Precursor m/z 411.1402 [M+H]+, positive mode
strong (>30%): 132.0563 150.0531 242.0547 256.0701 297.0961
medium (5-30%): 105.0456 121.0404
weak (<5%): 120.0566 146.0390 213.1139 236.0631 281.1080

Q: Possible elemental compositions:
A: C15H22F3N4O4P (-0.4 ppm), C17H17F3N6O3 (+3.7 ppm), C24H23FO3S (-5.5 ppm), C19H26ClF3O2S (+8.6 ppm); 193 CHNOPSFCl formulas within 10 ppm
Q: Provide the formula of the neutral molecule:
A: C17H17F3N6O3
Q: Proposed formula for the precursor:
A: C17H18F3N6O3+
Q: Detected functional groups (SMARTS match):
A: methoxy, tertiary amine, pyridine, pyrrolidine, trifluoromethyl
Q: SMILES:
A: COCc1noc(CN2CCC(c3nc(-c4ccncc4)no3)(C(F)(F)F)C2)n1
Q: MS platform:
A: Bruker timsTOF Pro 2
Q: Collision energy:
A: 40 eV
Q: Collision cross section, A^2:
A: 186.0
